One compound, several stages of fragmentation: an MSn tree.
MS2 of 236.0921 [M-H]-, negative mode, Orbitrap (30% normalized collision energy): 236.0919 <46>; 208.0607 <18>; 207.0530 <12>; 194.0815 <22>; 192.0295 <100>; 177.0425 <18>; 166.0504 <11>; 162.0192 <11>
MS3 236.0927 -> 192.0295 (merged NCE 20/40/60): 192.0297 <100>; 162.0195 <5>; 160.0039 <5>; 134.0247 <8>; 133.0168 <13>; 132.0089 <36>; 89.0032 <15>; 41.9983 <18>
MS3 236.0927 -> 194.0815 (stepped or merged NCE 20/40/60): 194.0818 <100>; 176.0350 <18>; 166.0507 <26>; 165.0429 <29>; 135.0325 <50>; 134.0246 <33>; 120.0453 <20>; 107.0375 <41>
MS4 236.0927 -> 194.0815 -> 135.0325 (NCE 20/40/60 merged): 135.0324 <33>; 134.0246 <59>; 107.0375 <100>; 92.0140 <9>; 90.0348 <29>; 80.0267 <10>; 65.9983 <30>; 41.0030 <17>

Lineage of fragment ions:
C12H14NO4- -(C3H8)-> C9H6NO4-
C12H14NO4- -(C2H2O)-> C10H12NO3- -(C3H7O)-> C7H5NO2-
Top-ranked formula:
C12H15NO4
Please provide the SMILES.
CCOc1cc(NC(C)=O)ccc1C(=O)OC
Proper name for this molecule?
Ethopabate
